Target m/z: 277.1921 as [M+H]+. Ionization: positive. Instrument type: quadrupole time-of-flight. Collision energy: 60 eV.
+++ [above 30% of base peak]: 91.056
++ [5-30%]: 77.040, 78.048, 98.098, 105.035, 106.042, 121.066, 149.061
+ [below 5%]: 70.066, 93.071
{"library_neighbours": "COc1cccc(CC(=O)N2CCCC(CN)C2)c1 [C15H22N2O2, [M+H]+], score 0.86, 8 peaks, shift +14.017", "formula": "C16H24N2O2", "fragments": "121.066 C8H9O+, 106.042 C7H6O+, 105.035 C7H5O+, 91.056 C7H7+, 77.040 C6H5+", "rdbe": "6", "smiles": "COc1cc(C(=O)N(C)C2CCN(C)CC2)ccc1C"}
